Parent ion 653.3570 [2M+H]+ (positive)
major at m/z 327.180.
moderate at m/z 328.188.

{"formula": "C18H22N4O2", "precursor_ion": "C36H45N8O4+", "fragments": "327.180 C18H23N4O2+", "instrument": "Bruker timsTOF Pro 2", "collision_energy": "20 eV", "ccs": "242.5"}
